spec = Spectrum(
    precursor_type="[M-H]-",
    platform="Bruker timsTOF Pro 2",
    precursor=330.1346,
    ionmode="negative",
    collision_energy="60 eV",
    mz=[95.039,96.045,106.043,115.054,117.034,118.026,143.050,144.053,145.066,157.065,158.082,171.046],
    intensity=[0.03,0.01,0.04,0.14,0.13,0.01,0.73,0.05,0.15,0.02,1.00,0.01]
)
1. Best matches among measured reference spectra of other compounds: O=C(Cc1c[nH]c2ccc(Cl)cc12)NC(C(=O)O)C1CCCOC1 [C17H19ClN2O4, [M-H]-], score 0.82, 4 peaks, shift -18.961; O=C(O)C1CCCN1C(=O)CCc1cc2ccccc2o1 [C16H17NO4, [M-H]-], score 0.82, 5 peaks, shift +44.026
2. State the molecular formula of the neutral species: C18H21NO5
3. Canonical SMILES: CC(C(=O)N(CC(=O)O)C1CCOCC1)c1cc2ccccc2o1
